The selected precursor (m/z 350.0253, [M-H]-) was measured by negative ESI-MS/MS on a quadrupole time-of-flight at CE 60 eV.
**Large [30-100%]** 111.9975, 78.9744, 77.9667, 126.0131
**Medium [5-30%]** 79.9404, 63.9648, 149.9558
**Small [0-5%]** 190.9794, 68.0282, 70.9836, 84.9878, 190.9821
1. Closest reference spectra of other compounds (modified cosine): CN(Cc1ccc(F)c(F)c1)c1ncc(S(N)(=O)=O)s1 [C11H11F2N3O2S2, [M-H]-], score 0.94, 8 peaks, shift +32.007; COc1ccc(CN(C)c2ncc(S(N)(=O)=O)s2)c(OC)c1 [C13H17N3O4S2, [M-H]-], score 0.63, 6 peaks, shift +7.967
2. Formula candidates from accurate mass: C12H12F3N3O2S2 (+0.8 ppm), C9H11ClF5N5S (-5.2 ppm), C14H5N7O5 (-7.5 ppm), C11H14FN3O5S2 (-9.4 ppm); 119 CHNOPSFCl formulas within 10 ppm
3. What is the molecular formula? C12H12F3N3O2S2
4. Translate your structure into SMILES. CN(Cc1ccc(C(F)(F)F)cc1)c1ncc(S(N)(=O)=O)s1
